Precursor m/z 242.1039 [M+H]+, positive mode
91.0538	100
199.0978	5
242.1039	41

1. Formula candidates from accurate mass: C12H11N5O (+1.1 ppm), C9H20FNOS2 (-1.7 ppm), C12H19NS2 (+3.0 ppm); 5 CHNOPSFCl formulas within 5 ppm
2. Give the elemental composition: C12H11N5O
3. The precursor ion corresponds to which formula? C12H12N5O+
4. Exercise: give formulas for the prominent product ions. 199.0978 C11H11N4+, 91.0538 C7H7+
5. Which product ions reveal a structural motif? 91.0538 = benzyl/tropylium
6. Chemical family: Organoheterocyclic compounds > Imidazopyrimidines > Purines and purine derivatives
7. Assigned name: o6-benzylguanine
8. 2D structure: Nc1nc(OCc2ccccc2)c2[nH]cnc2n1
9. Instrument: Orbitrap ID-X
10. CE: NCE 20%
